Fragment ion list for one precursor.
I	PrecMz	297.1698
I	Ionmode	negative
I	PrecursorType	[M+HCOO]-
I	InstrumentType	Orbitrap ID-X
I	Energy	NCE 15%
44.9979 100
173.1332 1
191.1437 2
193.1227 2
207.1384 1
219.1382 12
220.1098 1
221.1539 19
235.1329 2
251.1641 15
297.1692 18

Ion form [M+HCOO]-; neutral M computed as 297.1698 - 44.9982 = 252.1716.
5 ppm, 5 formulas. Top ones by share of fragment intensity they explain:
C9H25N4O2P +0.3 ppm, 100%
C10H25ClN4O -0.4 ppm, 99%
C8H21FN6O2 +2.4 ppm, 91%
C15H24O3 -3.8 ppm, 100%
Coverage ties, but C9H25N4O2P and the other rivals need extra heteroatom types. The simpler C15H24O3 is right (-3.8 ppm; RDBE 4).
Explained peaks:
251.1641 C15H23O3-, loss of formic acid from the adduct (CH2O2)
221.1539 C14H21O2-, loss of C2H4O3
219.1382 C14H19O2-, loss of C2H6O3
The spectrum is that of 9alpha,11-Dihydroxydrim-7-en-6-one, C15H24O3, SMILES CC1=CC(=O)C2C(C)(C)CCCC2(C)C1(O)CO.
Family-level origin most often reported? Trichocomaceae
